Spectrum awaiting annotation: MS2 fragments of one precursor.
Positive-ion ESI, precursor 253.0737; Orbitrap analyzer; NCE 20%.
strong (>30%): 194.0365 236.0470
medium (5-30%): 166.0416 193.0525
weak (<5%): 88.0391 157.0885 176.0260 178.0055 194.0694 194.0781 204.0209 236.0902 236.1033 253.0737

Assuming [M+H]+, subtracting the adduct gives 253.0737 - 1.0073 = 252.0664 Da for the neutral.
Accurate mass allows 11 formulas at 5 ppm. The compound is C12H13ClN2O2 (-0.5 ppm, 7 rings plus double bonds).
Annotated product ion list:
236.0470 C12H11ClNO2+, loss of ammonia (H3N)
194.0365 C10H9ClNO+, loss of C2H5NO
193.0525 C10H10ClN2+, loss of C2H4O2
166.0416 C9H9ClN+, loss of C3H5NO2
Structure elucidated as COC(=O)C(N)Cc1c[nH]c2c(Cl)cccc12; its formula is C12H13ClN2O2.
Stereoisomers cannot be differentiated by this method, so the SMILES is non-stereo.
